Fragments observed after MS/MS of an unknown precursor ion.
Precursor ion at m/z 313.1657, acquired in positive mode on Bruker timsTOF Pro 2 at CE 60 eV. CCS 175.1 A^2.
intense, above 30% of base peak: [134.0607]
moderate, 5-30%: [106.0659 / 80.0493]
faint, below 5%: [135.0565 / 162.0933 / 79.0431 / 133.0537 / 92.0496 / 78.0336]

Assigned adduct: [M+H]+. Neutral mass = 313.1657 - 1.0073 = 312.1584 Da.
formula_candidates=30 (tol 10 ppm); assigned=C17H20N4O2; error=-0.6 ppm; rdbe=10
The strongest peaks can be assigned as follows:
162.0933 C10H12NO+, loss of C7H9N3O
135.0565 C7H7N2O+, loss of C10H14N2O
134.0607 C8H8NO+, loss of C9H13N3O
106.0659 C7H8N+, loss of C10H13N3O2
80.0493 C5H6N+, loss of C12H15N3O2
Observed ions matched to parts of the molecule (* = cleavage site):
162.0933 *C1CCCOC1c1ccncc1
135.0565 *C(=O)Nc1cncc(C)c1
134.0607 *CCOC(*)c1ccncc1
80.0493 *c1ccncc1
Our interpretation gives 3-(5-methylpyridin-3-yl)-1-[(2R,3S)-2-(pyridin-4-yl)oxan-3-yl]urea (C17H20N4O2): Cc1cncc(NC(=O)NC2CCCOC2c2ccncc2)c1
